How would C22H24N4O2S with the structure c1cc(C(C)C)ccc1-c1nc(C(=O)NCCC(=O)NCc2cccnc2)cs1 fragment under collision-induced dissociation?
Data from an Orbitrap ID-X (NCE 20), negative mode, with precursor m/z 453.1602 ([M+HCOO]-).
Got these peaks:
Peak m/z: 44.998, 161.071, 204.077, 245.075, 407.154
relative abundance: 0.56, 0.14, 0.12, 0.03, 1.00
ion: -, C9H9N2O-, C10H10N3O2-, C13H13N2OS-, C22H23N4O2S-
